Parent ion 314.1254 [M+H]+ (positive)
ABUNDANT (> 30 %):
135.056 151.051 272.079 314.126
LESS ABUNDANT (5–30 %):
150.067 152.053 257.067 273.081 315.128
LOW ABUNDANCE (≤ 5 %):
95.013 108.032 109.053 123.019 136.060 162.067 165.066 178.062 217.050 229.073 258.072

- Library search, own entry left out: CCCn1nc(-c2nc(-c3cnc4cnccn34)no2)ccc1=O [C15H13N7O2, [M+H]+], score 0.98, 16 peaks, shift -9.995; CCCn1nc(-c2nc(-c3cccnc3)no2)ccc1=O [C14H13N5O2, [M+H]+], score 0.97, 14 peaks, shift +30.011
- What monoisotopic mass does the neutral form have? 313.1175
- Molecular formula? C15H15N5O3
- Precursor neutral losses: C3H6 (propene) to 272.079
- Which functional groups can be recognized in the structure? pyridine
- Elucidated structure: CCCn1nc(-c2nc(-c3ccc(=O)n(C)c3)no2)ccc1=O
- MS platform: Bruker timsTOF Pro 2
- CE: 40 eV
- Collision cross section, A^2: 184.0
